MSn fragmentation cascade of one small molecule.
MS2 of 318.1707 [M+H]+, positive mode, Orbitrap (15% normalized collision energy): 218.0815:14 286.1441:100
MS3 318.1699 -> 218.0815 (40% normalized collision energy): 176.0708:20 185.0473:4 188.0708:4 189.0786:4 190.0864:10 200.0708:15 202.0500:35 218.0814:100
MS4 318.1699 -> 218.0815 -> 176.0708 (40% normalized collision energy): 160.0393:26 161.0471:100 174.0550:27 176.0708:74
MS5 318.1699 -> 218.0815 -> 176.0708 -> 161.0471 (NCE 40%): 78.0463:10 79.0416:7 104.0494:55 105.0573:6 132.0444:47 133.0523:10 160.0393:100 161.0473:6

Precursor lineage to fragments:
C18H24NO4+ -(C6H12O)-> C12H12NO3+ -(C2H2O)-> C10H10NO2+ -(CH3)-> C9H7NO2+
FORMULA	C18H23NO4
NP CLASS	Alkaloids; Anthranilic acid alkaloids
SMILES	COc1c2c(nc3occc13)C(CC=C(C)C)(OC)C(O)CC2
NAME	Haplophyllidine
REPORTED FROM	Haplophyllum acutifolium
